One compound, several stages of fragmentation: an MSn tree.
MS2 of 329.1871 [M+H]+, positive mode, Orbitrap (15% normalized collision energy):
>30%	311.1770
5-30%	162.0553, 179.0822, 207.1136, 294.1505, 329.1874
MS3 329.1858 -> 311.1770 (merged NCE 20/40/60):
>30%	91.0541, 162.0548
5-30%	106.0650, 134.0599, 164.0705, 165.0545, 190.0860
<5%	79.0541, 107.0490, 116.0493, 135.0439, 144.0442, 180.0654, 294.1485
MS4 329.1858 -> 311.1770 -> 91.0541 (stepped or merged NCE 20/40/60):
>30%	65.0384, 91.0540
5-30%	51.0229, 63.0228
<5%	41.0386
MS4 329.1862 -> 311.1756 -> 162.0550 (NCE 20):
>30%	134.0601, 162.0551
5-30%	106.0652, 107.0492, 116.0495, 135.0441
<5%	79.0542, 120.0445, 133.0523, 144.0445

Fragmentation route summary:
C19H25N2O3+ -(H2O)-> C19H23N2O2+ -(C12H16N2O2)-> C7H7+
C19H25N2O3+ -(H2O)-> C19H23N2O2+ -(C10H15N)-> C9H8NO2+
FORMULA: C19H24N2O3
CLASS: Benzene and substituted derivatives / Benzoic acids and derivatives
NAME: labetalol
SMILES: CC(CCc1ccccc1)NCC(O)c1ccc(O)c(C(N)=O)c1
